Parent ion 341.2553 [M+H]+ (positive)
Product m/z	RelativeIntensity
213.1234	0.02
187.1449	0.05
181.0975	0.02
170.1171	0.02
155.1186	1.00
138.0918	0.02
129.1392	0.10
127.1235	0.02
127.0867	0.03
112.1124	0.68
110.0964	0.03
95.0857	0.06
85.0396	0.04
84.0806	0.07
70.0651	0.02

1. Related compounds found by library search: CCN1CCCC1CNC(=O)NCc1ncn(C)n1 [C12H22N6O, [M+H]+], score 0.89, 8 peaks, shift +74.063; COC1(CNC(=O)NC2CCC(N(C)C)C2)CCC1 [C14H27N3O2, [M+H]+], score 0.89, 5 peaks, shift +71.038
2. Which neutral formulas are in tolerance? C17H32N4O3 (+1.7 ppm), C10H29FN10O2 (+6.2 ppm), C17H35ClF2N2 (+6.9 ppm), C12H30F2N8O (-8.9 ppm); 13 CHNOPSFCl formulas within 10 ppm
3. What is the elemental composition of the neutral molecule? C17H32N4O3
4. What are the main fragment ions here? 155.1186 C8H15N2O+, 129.1392 C7H17N2+, 112.1124 C7H14N+
5. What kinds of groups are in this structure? amide; methoxy; secondary amine; urea; piperidine
6. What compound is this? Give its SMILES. COCCC(=O)N1CCC(NC(=O)NCC2CCCCCN2)CC1
7. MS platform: Bruker timsTOF Pro 2
8. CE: 40 eV
9. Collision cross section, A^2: 174.7
